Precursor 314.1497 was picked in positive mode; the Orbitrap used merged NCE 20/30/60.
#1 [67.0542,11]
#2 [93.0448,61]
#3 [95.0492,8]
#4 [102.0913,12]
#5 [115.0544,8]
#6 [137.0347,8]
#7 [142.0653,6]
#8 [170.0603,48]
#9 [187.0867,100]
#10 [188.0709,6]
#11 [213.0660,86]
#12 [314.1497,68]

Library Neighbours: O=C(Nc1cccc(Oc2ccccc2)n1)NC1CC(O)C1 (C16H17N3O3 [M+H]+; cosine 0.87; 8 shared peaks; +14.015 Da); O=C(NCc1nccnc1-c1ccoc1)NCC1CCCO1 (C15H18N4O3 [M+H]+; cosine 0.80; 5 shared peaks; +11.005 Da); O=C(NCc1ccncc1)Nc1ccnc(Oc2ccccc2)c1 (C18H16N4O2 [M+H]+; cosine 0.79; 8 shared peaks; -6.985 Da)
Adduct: [M+H]+
Formula: C17H19N3O3
Smiles: O=C(NCC1CC(O)C1)Nc1cccc(Oc2ccccc2)n1
